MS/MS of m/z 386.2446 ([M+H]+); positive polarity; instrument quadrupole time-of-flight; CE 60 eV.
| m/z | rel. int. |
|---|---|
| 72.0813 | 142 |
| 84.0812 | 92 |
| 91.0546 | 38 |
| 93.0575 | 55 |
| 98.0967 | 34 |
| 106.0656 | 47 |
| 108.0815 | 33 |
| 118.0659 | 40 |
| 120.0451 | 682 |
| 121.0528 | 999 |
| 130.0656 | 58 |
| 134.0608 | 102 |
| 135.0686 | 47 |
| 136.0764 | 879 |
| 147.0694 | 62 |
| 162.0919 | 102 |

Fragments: 136.0764 C8H10NO+, 134.0608 C8H8NO+, 121.0528 C7H7NO+, 120.0451 C7H6NO+, 72.0813 C4H10N+
Formula: C22H31N3O3
Rdbe: 9
Groups: amide, lactam, methoxy, tertiary amine, benzene ring, piperidine, pyrrolidine
Smiles: COc1ccccc1N1CC(C(=O)N2CCC(C)(N3CCCC3)CC2)CC1=O
